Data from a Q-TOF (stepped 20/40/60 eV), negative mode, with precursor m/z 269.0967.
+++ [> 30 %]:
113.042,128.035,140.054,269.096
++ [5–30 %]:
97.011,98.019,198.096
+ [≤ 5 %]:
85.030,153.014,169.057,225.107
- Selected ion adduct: [M-H]-
- Best-fit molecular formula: C12H18N2O3S
- Best-matching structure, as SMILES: CCC(NC(=O)c1scnc1C(C)(C)C)C(=O)O
